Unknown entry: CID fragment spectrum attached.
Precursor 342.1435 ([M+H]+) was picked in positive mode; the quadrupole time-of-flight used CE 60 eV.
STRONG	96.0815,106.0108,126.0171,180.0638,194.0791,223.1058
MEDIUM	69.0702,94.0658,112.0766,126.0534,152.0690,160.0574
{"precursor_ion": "C16H19F3N3O2+", "fragments": "223.1058 C9H14F3N2O+; 194.0791 C8H11F3NO+; 180.0638 C7H9F3NO+; 152.0690 C6H9F3N+; 126.0534 C4H7F3N+; 126.0171 C3H3F3NO+; 106.0108 C3H2F2NO+; 96.0815 C6H10N+", "formula": "C16H18F3N3O2", "rdbe": "8", "smiles": "O=C(NCC(F)(F)F)C1CCN(Cc2nc3ccccc3o2)CC1"}
